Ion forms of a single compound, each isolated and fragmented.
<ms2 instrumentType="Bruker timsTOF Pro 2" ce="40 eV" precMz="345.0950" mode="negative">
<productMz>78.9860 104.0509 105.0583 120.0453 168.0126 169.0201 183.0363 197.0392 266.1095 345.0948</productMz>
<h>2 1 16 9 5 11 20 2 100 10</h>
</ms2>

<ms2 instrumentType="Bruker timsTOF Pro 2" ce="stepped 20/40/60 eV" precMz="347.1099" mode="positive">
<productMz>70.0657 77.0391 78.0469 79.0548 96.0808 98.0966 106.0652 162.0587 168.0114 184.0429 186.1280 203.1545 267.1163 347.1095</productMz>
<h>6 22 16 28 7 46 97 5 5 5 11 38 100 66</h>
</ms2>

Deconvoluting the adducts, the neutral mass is 346.1023 from 345.0950 as [M-H]-, 346.1026 from 347.1099 as [M+H]+.
- What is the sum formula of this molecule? C14H22N2O4S2
- Assigned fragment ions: from the [M-H]- precursor, 266.1095 C13H18N2O2S-; 183.0363 C8H9NO2S-; 169.0201 C7H7NO2S-; 168.0126 C7H6NO2S-; 105.0583 C7H7N-
- Can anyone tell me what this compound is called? N-[3-(methanesulfonylmethyl)phenyl]azepane-1-sulfonamide
- Structure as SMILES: CS(=O)(=O)Cc1cccc(NS(=O)(=O)N2CCCCCC2)c1
